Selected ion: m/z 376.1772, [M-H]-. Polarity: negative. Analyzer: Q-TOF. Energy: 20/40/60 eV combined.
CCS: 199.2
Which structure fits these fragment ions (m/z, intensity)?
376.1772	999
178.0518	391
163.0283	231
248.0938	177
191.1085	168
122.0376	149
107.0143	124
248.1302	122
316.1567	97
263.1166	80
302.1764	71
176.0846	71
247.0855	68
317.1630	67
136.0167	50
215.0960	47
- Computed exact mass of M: 377.1838
- Assign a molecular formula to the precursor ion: C20H26NO6-
- Fragment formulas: 316.1567 C18H22NO4-; 263.1166 C14H17NO4-; 248.1302 C14H18NO3-; 248.0938 C13H14NO4-; 191.1085 C12H15O2-; 178.0518 C9H8NO3-; 122.0376 C7H6O2-; 107.0143 C6H3O2-
- Annotate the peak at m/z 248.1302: C14H18NO3-
- What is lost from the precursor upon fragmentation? C2H4O2 (acetic acid) to 316.1567
- What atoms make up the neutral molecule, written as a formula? C20H27NO6
- Anyone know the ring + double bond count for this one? 8
- Key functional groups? carboxylic acid, amide, methoxy, benzene ring
- Record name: 2-{1-[4-(cyclopentyloxy)-3-methoxyphenyl]-N-(oxan-4-yl)formamido}acetic acid
- Any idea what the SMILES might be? COc1cc(C(=O)N(CC(=O)O)C2CCOCC2)ccc1OC1CCCC1
